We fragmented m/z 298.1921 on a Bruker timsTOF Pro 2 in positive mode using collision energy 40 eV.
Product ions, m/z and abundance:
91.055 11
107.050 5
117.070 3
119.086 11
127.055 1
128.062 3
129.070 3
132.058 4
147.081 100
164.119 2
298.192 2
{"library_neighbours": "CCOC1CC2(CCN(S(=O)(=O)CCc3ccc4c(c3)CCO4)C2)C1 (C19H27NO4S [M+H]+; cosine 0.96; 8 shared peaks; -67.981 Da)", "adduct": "[M+H]+", "neutral_mass": "297.1841", "candidate_formulas": "C15H24FN3O2 (-1.5 ppm), C18H23N3O (+2.4 ppm), C11H20FN9 (+7.6 ppm), C14H29ClFNO2 (-7.6 ppm), C15H27N3OS (-9.0 ppm); 15 CHNOPSFCl formulas within 10 ppm", "formula": "C18H23N3O", "diagnostic_ions": "107.050 = hydroxybenzyl, 91.055 = benzyl/tropylium", "smiles": "c1cc(C2CCCN(CCc3ccc4c(c3)CCO4)C2)[nH]n1"}
